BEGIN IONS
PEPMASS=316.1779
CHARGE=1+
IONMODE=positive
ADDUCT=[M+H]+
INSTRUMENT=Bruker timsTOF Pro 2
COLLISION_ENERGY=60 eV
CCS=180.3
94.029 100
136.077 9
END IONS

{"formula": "C16H21N5O2", "groups": "amide, lactam, pyrazole", "smiles": "CC(C)n1cccc1C(=O)NC1CCN(c2cnn(C)c2)C1=O"}
